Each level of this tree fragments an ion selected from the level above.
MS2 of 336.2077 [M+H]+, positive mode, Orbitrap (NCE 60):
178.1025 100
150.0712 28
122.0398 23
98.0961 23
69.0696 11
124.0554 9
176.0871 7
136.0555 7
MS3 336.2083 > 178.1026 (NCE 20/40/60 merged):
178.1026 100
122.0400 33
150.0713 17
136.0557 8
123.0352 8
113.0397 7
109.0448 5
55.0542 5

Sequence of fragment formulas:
C18H27FN3O2+ -(C7H14N2O2)-> C11H13FN+
Q: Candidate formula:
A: C18H26FN3O2
Q: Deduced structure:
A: C1CC(NC(=O)N2CCC(C(C)O)C2)CN(c2ccccc2F)C1
